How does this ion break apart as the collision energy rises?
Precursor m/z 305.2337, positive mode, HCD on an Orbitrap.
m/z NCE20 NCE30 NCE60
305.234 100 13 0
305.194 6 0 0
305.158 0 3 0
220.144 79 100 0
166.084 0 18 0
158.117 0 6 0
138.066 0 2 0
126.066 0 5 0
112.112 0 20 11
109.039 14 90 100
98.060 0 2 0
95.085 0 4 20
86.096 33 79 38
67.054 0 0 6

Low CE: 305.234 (C17H29N4O+) most intense. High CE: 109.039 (C5H5N2O+) most intense.
Q: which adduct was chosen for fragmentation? [M+H]+. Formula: C17H28N4O. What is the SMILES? C(NC(=O)c1cn[nH]c1C)C1(N2CCCCC2)CCCCC1.
